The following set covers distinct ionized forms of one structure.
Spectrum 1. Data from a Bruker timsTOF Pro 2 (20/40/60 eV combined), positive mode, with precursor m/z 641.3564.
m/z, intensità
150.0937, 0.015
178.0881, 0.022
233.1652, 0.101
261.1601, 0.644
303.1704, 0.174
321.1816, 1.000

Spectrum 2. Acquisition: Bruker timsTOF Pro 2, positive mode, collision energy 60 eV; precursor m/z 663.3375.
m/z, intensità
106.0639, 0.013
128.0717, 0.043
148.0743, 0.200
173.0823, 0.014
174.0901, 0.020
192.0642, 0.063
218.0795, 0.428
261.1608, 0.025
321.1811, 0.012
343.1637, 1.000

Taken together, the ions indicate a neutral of 320.1746 from 641.3564 as [2M+H]+; 320.1741 from 663.3375 as [2M+Na]+.
Based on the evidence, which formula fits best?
C17H24N2O4
Assigned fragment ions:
from the [2M+H]+ precursor, 321.1816 C17H25N2O4+; 303.1704 C17H23N2O3+; 261.1601 C15H21N2O2+; 233.1652 C14H21N2O+
Structure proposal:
CC1(C)CCc2onc(C(=O)N3CCCCC3CC(=O)O)c2C1
Compound:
2-[1-(5,5-dimethyl-4,5,6,7-tetrahydro-1,2-benzoxazole-3-carbonyl)piperidin-2-yl]acetic acid
